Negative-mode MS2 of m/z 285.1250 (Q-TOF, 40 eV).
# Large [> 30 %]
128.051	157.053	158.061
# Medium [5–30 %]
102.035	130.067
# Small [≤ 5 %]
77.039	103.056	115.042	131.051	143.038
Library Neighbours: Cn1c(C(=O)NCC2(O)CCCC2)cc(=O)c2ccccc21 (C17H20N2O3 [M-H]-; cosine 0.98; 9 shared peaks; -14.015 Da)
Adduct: [M-H]-
Candidate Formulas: C8H20ClFN6O2 (+0.9 ppm), C16H18N2O3 (+1.9 ppm), C14H20F2N2S (+2.6 ppm), C8H22N4O5S (+4.1 ppm), C15H23ClO3 (-4.5 ppm); 31 CHNOPSFCl formulas within 10 ppm
Formula: C16H18N2O3
Rdbe: 9
Name: 1-methyl-4-oxo-N-[(oxolan-2-yl)methyl]-1,4-dihydroquinoline-2-carboxamide
Smiles: Cn1c(C(=O)NCC2CCCO2)cc(=O)c2ccccc21
